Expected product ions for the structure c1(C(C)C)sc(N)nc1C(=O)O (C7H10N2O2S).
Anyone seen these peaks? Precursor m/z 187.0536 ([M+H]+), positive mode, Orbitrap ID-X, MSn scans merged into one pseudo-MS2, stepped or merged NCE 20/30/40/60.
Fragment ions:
peakList = [(55.0542,58),(58.9949,177),(59.9902,86),(65.0385,206),(82.0649,118),(99.0262,166),(141.0480,999,"C6H9N2S+"),(187.0536,541,"C7H11N2O2S+")]
